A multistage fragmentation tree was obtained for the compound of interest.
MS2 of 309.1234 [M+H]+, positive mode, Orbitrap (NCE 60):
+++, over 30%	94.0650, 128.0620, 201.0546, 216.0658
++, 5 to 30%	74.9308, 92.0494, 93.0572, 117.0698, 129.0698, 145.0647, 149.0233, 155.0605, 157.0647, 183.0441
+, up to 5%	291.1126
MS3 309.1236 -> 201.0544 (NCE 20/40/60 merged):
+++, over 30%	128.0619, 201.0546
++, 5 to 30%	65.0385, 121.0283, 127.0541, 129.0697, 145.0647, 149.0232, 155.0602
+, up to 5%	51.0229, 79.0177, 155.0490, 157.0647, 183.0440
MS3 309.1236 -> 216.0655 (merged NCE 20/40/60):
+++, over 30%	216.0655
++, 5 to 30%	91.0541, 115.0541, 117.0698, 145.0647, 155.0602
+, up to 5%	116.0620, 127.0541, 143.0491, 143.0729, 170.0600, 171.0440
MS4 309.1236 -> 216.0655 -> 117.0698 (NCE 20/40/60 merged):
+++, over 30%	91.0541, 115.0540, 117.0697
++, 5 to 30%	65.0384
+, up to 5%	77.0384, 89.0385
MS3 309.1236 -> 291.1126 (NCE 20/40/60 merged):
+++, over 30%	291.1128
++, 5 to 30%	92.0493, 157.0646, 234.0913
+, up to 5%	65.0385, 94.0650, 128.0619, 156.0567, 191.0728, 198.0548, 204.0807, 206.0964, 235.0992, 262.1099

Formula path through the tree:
C18H17N2O3+ -(C6H8N2)-> C12H9O3+
C18H17N2O3+ -(C6H7N)-> C12H10NO3+ -(C3HNO3)-> C9H9+
C18H17N2O3+ -(H2O)-> C18H15N2O2+
Q: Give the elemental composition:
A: C18H16N2O3
Q: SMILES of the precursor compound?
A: c1ccncc1CNCc1ccc(-c2cccc(C(=O)O)c2)o1
Q: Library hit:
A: 3-(5-{[(3-pyridylmethyl)amino]methyl}-2-furyl)benzoic acid
